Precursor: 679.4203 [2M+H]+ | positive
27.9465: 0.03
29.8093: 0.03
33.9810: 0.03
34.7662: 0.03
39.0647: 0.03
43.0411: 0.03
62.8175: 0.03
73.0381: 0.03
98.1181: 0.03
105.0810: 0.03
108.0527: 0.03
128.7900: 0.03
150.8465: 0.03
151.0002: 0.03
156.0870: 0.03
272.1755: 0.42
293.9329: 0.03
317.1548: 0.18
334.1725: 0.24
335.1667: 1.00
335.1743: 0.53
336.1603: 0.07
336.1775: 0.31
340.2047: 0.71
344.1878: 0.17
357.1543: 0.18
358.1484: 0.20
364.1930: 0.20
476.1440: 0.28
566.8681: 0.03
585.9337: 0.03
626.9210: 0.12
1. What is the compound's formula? C19H25N5O
2. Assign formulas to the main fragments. 272.1755 C16H22N3O+
3. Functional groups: amide; tertiary amine; benzene ring; piperazine; imidazole
4. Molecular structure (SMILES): O=C(CN1CCN(CCn2ccnc2)CC1)N1CCc2ccccc21
5. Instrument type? Bruker timsTOF Pro 2
6. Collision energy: 40 eV
7. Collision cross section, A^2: 244.8
